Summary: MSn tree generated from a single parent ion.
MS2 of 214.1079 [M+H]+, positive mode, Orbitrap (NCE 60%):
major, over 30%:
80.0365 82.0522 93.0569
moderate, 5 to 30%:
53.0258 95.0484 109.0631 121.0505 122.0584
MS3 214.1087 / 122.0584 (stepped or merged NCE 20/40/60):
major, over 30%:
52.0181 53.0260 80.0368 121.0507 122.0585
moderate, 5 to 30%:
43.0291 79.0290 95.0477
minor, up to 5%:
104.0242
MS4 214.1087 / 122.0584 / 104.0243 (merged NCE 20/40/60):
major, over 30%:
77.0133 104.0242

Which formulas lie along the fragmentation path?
C11H12N5+, minus C6H6N gives C5H6N4+, minus H4N gives C5H2N3+
Question: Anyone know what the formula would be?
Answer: C11H11N5
Question: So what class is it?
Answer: Pyridines and derivatives / Aminopyridines and derivatives
Question: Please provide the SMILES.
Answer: Nc1ccc(N=Nc2ccccc2)c(N)n1
Question: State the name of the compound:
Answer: phenazopyridine
